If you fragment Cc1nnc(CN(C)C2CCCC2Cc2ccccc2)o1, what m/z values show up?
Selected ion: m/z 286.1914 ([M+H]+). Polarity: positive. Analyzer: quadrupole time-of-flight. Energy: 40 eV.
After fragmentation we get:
[81.0698] 10 | [84.0809] 9 | [91.0545] 100 | [98.0965] 3 | [110.0963] 2 | [115.0544] 5 | [117.0700] 7 | [129.0703] 4 | [131.0860] 5 | [157.1018] 2 | [159.1178] 4 | [202.1600] 32
